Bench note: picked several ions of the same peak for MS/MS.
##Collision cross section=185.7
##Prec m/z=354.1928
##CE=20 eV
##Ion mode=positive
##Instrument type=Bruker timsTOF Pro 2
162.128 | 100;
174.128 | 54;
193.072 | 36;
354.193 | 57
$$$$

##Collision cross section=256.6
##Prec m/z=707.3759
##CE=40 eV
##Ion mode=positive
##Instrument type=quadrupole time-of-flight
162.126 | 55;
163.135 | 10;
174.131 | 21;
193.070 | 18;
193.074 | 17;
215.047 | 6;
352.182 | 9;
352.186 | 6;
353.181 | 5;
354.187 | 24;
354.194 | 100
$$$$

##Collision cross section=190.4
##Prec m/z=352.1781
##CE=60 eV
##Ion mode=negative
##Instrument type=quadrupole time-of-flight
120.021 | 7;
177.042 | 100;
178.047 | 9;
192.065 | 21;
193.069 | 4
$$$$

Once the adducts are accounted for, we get 353.1855 from 354.1928 as [M+H]+, 353.1843 from 707.3759 as [2M+H]+, 353.1854 from 352.1781 as [M-H]-.
1. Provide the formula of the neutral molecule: C19H23N5O2
2. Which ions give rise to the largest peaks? from the [2M+H]+ precursor, 354.194 C19H24N5O2+, 193.074 C8H9N4O2+, 162.126 C11H16N+
3. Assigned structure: Cn1c(=O)c2nc(CN3CCCc4ccccc4CC3)[nH]c2n(C)c1=O
